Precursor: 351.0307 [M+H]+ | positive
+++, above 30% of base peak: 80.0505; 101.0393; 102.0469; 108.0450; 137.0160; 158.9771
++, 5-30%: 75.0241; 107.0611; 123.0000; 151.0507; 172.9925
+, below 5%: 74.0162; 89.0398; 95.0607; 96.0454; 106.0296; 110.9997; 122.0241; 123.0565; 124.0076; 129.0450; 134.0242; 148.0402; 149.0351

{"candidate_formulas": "C16H12Cl2N2O3 (+2.6 ppm), C17H9F3O3S (+2.8 ppm), C20H6N4OS (-8.0 ppm); 147 CHNOPSFCl formulas within 10 ppm", "formula": "C16H12Cl2N2O3", "smiles": "c12cc(NC(=O)CCc3cccc(Cl)c3Cl)ccc1oc(=O)[nH]2", "instrument": "Bruker timsTOF Pro 2", "collision_energy": "60 eV", "ccs": "177.8"}
